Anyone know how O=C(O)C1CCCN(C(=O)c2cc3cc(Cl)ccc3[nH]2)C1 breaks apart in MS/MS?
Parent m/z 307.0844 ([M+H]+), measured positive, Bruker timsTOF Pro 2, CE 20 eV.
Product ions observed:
strong (>30%): 130.0865 [C6H12NO2+] 178.0061 [C9H5ClNO+]
medium (5-30%): 289.0745 [C15H14ClN2O2+] 307.0848 [C15H16ClN2O3+] 156.0654 [C7H10NO3+] 112.0759 [C6H10NO+] 84.0806 [C5H10N+]
weak (<5%): 128.0725 [C6H10NO2+] 261.0792 [C14H14ClN2O+]
CCS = 169.5
